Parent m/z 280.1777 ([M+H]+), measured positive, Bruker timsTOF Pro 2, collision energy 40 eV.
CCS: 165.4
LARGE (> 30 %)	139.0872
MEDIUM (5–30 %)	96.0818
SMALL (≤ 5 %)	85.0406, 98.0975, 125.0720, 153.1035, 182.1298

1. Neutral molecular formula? C13H21N5O2
2. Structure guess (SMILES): CCc1noc(CN2CCC(N3CCNC3=O)CC2)n1
